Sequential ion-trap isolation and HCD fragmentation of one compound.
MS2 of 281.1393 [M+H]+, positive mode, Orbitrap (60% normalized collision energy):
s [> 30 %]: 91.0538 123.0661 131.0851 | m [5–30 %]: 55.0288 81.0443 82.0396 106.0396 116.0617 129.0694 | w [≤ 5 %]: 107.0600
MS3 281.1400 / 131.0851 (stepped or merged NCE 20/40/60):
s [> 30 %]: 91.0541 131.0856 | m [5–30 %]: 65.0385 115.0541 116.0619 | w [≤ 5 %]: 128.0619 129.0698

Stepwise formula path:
C16H17N4O+, minus C6H6N4O gives C10H11+
Formula	C16H16N4O
Smiles	Cn1cc(C#N)c(NC(=O)C2CCc3ccccc3C2)n1
